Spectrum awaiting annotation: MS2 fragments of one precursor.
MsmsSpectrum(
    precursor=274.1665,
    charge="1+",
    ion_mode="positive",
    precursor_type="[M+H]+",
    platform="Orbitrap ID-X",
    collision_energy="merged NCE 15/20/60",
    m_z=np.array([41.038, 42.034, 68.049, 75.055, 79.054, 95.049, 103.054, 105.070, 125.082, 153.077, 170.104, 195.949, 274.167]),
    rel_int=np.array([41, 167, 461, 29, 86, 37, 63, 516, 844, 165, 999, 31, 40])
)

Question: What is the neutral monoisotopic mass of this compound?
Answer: 273.1590
Question: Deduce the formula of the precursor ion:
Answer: C14H20N5O+
Question: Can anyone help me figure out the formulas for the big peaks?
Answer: 170.104 C6H12N5O+, 125.082 C5H9N4+, 105.070 C8H9+
Question: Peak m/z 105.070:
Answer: C8H9+
Question: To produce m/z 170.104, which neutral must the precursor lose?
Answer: C8H8
Question: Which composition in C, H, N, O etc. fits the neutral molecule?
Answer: C14H19N5O
Question: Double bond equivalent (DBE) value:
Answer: 8
Question: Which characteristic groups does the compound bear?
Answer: amide, tertiary amine, benzene ring
Question: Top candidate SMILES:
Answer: c1cccc(C(C)N(CC(N)=O)Cc2cn(C)nn2)c1
Question: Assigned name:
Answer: 2-{[(1-methyl-1H-1,2,3-triazol-4-yl)methyl][(1R)-1-phenylethyl]amino}acetamide
